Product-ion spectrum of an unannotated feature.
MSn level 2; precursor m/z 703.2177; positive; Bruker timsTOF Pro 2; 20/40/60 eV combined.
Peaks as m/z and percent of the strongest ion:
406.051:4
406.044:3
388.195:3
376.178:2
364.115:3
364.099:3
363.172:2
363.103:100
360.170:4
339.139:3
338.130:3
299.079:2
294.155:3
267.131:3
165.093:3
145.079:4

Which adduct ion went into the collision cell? [2M+Na]+. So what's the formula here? C18H14F2N4O. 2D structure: c1(F)cc2c(cc1F)CCCN2C(=O)c1cccc(-n2cncn2)c1.
